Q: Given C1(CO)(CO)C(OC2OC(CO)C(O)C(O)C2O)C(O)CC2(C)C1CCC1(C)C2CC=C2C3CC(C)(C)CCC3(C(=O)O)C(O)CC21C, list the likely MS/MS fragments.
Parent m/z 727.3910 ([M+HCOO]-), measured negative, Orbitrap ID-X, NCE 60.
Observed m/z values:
strong (>30%): 59.0132 71.0132 101.0237 391.2992 89.0237
medium (5-30%): 113.0237 379.3007 85.0291
